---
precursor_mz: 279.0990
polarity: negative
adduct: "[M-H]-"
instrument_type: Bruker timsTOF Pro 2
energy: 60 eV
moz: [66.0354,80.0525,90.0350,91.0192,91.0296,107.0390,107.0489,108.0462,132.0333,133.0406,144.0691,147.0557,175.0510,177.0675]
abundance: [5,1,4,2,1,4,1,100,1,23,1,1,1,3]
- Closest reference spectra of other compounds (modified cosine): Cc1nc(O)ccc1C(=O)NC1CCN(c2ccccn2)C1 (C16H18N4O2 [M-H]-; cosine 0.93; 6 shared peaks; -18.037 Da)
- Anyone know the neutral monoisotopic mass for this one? 280.1059
- Candidate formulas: C13H16N2O5 (+1.3 ppm), C11H21O6P (-4.6 ppm), C12H21ClO5 (-5.3 ppm), C12H17N4O2P (-9.4 ppm), C11H15F3N2O3 (+10.0 ppm); 25 CHNOPSFCl formulas within 10 ppm
- Molecular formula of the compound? C13H16N2O5
- Inferred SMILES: Cc1ccc(C(=O)N2CCOCC2CC(=O)O)c(=O)[nH]1
